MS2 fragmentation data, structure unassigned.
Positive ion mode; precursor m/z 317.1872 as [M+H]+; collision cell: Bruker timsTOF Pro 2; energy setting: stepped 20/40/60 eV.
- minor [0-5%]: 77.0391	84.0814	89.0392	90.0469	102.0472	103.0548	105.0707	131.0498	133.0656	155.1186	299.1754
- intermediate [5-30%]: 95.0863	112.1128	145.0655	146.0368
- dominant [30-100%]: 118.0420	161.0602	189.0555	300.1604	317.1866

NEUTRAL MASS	316.1787
PRECURSOR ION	C18H25N2O3+
FRAGMENTS	300.1604 C18H22NO3+, 189.0555 C11H9O3+, 161.0602 C10H9O2+, 146.0368 C9H6O2+, 145.0655 C10H9O+, 118.0420 C8H6O+, 112.1128 C7H14N+, 95.0863 C7H11+
NEUTRAL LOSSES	H3N (ammonia) to 300.1604
FORMULA	C18H24N2O3
RDBE	8
GROUPS	amide; methoxy; primary amine; benzene ring; piperidine
SMILES	COc1ccc2c(c1)C=C(C(=O)N1CCCCC1C(C)N)CO2
NAME	1-[1-(6-methoxy-2H-chromene-3-carbonyl)piperidin-2-yl]ethan-1-amine
